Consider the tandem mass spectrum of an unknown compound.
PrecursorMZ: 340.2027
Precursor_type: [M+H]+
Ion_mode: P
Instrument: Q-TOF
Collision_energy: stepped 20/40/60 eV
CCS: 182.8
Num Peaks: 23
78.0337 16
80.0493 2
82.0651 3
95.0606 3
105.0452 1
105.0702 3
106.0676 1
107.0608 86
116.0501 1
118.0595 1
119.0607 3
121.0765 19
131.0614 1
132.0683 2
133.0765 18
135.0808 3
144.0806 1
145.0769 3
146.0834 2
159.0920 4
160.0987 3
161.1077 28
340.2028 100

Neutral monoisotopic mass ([M+H]+): 340.2027 - 1.0073 = 339.1954 Da
Taking C20H25N3O2 from the 29 candidates at 10 ppm (+2.2 ppm error, RDBE 10).
Here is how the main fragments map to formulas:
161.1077 C10H13N2+, loss of C10H13NO2
133.0765 C8H9N2+, loss of C12H17NO2
121.0765 C7H9N2+, loss of C13H17NO2
107.0608 C6H7N2+, loss of C14H19NO2
78.0337 C5H4N+, loss of C15H22N2O2
Everything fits 2-(2,5-dimethylphenoxy)-N-[1-(pyridin-2-yl)piperidin-4-yl]acetamide, C20H25N3O2, SMILES Cc1ccc(C)c(OCC(=O)NC2CCN(c3ccccn3)CC2)c1.
